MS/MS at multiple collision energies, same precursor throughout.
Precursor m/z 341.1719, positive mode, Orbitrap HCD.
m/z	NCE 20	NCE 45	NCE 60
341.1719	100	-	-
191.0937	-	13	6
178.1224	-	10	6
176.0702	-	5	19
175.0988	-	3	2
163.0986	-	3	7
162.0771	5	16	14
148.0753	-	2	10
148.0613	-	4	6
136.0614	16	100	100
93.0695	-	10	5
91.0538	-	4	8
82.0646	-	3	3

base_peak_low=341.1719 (C17H21N6O2+); base_peak_high=136.0614 (C5H6N5+)
- How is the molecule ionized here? [M+H]+
- Main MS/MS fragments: 176.0702 C10H10NO2+; 162.0771 C7H8N5+; 148.0753 C9H10NO+; 136.0614 C5H6N5+; 93.0695 C7H9+
- Composition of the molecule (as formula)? C17H20N6O2
- SMILES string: COc1c(C)ccc(NC(=O)C(C)n2cnc3c(N)ncnc32)c1C
